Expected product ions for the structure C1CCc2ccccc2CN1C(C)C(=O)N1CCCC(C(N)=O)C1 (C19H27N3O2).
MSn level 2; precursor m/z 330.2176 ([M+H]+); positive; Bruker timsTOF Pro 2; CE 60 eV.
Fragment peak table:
Mass;Int. [%]
77.039;5
79.055;6
91.055;15
103.055;5
105.070;100
115.055;12
116.062;6
117.070;46
129.070;4
131.086;19
145.102;2
174.128;26
